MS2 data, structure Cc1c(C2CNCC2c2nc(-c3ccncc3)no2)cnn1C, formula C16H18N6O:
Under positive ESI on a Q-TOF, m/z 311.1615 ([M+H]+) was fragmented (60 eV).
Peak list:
[78.034, 19] [C5H4N+]; [80.050, 19] [C5H6N+]; [94.066, 35] [C6H8N+]; [105.045, 47] [C6H5N2+]; [107.061, 33] [C6H7N2+]; [109.077, 100] [C6H9N2+];
[119.061, 29] [C7H7N2+]; [120.056, 54] [C6H6N3+]; [121.040, 74] [C6H5N2O+]; [121.077, 75] [C7H9N2+]; [123.092, 27] [C7H11N2+]; [135.092, 34] [C8H11N2+]
Ion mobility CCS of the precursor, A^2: 183.1
